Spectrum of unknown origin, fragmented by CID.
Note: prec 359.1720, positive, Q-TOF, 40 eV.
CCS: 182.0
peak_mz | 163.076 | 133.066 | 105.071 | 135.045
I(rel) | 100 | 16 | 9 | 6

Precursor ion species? [M+H]+. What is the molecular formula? C18H22N4O4. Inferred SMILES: COC1CN(C(=O)C(C)(C)c2ccc3c(c2)OCO3)CC1c1c[nH]nn1. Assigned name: 2-(1,3-dioxaindan-5-yl)-1-[(3S,4S)-3-methoxy-4-(1H-1,2,3-triazol-4-yl)pyrrolidin-1-yl]-2-methylpropan-1-one.
